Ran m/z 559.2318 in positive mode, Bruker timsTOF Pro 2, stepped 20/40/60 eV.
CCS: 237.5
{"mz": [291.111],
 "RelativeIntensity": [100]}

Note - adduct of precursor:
[2M+Na]+
Monoisotopic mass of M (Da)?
268.1212
Empirical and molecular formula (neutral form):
C16H16N2O2
Fragment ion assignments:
291.111 C16H16N2NaO2+
